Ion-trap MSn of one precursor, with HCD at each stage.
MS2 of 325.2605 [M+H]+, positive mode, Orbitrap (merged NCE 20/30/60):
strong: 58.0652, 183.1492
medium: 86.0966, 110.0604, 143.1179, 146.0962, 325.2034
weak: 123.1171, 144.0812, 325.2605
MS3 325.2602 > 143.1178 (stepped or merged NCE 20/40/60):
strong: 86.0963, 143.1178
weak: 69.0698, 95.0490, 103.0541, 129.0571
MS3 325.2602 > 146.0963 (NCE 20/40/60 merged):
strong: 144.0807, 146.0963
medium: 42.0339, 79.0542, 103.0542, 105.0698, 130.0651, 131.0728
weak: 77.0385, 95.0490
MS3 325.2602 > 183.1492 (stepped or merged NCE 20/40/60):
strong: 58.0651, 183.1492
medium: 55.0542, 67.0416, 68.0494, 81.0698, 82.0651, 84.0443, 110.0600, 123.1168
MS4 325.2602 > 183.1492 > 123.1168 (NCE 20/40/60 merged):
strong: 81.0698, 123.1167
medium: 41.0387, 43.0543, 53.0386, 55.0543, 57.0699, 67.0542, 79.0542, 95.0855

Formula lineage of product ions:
C17H33N4O2+ -(C10H18N2O)-> C7H15N2O+
C17H33N4O2+ -(C7H14N2O)-> C10H19N2O+ -(CH4N2O)-> C9H15+
Which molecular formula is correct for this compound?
C17H32N4O2
Report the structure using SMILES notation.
CC1(C)CC(NC(=O)NCC(=O)N2CCCCC2)CC(C)(C)N1
